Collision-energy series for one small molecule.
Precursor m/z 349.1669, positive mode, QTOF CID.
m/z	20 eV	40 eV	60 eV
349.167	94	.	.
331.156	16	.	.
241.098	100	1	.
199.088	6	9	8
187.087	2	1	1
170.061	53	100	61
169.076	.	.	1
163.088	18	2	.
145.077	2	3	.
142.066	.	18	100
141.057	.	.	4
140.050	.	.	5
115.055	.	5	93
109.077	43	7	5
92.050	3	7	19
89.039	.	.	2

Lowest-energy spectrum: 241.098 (C14H13N2O2+) on top. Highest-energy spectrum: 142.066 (C10H8N+) on top.
1. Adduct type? [M+H]+
2. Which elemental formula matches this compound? C20H20N4O2
3. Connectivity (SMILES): Cc1ccc2cc(C(=O)NCCC(=O)NCc3ccccn3)ccc2n1
